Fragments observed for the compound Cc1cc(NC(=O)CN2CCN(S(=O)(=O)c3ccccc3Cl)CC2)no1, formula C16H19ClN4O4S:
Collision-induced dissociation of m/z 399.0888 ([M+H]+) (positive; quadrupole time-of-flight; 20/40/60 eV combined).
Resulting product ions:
70.0653 = 5, 83.0602 = 7, 97.0762 = 43, 99.0917 = 21, 261.0459 = 4
273.0463 = 100, 399.0891 = 69
